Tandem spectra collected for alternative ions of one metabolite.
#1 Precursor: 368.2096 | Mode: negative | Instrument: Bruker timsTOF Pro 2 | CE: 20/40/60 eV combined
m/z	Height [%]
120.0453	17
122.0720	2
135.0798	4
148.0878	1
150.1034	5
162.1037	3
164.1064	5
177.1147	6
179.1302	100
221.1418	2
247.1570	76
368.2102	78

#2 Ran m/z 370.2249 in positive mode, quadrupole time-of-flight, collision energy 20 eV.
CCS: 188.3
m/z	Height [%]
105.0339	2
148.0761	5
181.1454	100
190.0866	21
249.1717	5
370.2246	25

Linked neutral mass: 369.2169 from 368.2096 as [M-H]-; 369.2176 from 370.2249 as [M+H]+
Question: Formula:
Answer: C20H27N5O2
Question: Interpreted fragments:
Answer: from the [M-H]- precursor, 247.1570 C13H19N4O-; 179.1302 C9H15N4-; 177.1147 C9H13N4-; 150.1034 C8H12N3-; 120.0453 C7H6NO-
Question: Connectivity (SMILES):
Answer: CCc1nc(C2CCN(C(=O)CC(C)NC(=O)c3ccccc3)CC2)n[nH]1
